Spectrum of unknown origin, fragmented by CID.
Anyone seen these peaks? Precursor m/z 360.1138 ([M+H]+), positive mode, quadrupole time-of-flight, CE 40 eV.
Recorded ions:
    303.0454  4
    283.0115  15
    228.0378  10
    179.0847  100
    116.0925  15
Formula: C15H22ClN3O3S
Smiles: NS(=O)(=O)CC1CCN(C(=O)NCCc2cccc(Cl)c2)CC1
